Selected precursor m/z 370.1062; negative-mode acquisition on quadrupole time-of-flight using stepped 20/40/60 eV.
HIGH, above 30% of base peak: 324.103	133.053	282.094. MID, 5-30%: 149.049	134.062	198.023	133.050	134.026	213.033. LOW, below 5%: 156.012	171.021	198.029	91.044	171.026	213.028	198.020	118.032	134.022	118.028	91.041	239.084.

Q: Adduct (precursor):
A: [M+HCOO]-
Q: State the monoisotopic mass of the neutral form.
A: 325.1096
Q: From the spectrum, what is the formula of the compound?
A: C14H19N3O4S
Q: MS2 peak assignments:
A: 324.103 C14H18N3O4S-, 282.094 C12H16N3O3S-, 213.033 C8H9N2O3S-, 198.023 C8H8NO3S-, 156.012 C6H6NO2S-, 134.062 C8H8NO-, 134.026 C4H8NO2S-, 133.053 C8H7NO-
Q: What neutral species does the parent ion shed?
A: CH2O2 (formic acid from the adduct) to 324.103
Q: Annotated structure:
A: CC(=O)Nc1ccc(S(=O)(=O)N2CCC(C(N)=O)CC2)cc1
Q: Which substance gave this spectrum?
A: 1-(4-acetamidobenzenesulfonyl)piperidine-4-carboxamide
